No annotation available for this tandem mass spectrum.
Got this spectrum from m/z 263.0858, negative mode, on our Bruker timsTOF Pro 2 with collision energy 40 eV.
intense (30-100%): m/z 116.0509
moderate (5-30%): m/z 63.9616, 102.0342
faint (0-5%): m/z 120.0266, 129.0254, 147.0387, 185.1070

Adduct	[M-H]-
Formula	C13H16N2O2S
Smiles	N#Cc1ccc(CS(=O)(=O)NC2CCCC2)cc1
Name	1-(4-cyanophenyl)-N-cyclopentylmethanesulfonamide
